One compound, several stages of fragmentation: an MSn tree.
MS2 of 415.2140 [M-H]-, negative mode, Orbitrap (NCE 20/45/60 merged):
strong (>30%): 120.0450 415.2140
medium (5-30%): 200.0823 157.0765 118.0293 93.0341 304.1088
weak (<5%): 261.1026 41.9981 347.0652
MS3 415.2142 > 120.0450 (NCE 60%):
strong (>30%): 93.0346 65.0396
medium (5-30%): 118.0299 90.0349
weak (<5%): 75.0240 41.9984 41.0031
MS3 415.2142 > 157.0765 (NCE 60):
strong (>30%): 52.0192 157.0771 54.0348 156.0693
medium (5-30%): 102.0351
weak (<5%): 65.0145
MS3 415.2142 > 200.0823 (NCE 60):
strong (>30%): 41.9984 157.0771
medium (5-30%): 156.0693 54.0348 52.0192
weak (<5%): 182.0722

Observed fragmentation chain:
C25H27N4O2- -(C18H21N3O)-> C7H6NO-
C25H27N4O2- -(C15H18N2O2)-> C10H9N2-
C25H27N4O2- -(C14H17NO)-> C11H10N3O-
Question: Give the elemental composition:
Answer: C25H28N4O2
Question: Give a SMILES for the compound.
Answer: Cc1[nH]c(-c2ccccc2)nc1C(=O)NC1CC2(CCN(C)CC2)Oc2ccccc21
